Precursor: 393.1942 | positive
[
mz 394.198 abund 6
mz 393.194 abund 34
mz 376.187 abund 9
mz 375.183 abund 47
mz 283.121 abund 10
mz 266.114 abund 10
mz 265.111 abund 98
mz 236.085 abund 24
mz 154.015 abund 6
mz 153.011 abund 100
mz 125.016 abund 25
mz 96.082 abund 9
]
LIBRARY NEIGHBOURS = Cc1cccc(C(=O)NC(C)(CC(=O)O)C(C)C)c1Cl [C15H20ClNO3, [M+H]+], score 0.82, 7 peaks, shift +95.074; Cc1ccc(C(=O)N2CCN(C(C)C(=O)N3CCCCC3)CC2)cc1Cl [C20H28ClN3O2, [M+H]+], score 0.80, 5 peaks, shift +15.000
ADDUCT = [M+H]+
FORMULA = C21H29ClN2O3
FRAGMENTS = 375.183 C21H28ClN2O2+, 265.111 C14H18ClN2O+, 236.085 C13H15ClNO+, 153.011 C8H6ClO+, 125.016 C7H6Cl+
NEUTRAL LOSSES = H2O (water) to 375.183
SMILES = O=C(C1CC(C)(C)C1)N1CCC(O)(CNC(=O)c2cccc(Cl)c2C)CC1
NAME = 3-chloro-N-{[1-(3,3-dimethylcyclobutanecarbonyl)-4-hydroxypiperidin-4-yl]methyl}-2-methylbenzamide
INSTRUMENT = Bruker timsTOF Pro 2
COLLISION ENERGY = 20/40/60 eV combined
CCS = 205.3
